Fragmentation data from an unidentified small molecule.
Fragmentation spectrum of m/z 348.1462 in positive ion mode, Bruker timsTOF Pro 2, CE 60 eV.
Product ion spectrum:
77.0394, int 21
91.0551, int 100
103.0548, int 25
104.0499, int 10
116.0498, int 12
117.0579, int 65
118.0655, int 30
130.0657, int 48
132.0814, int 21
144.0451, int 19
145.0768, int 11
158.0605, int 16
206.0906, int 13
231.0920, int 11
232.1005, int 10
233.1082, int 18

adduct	[M+H]+
neutral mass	347.1382
precursor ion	C19H18N5O2+
fragments	144.0451 C9H6NO+; 132.0814 C9H10N+; 130.0657 C9H8N+; 118.0655 C8H8N+; 117.0579 C8H7N+; 103.0548 C8H7+; 91.0551 C7H7+; 77.0394 C6H5+
diagnostic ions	77.0394 = phenyl
formula	C19H17N5O2
rdbe	14
groups	amide, lactam, benzene ring
smiles	Cc1cccc(-n2cc(C(=O)N3CCNC(=O)c4ccccc43)nn2)c1
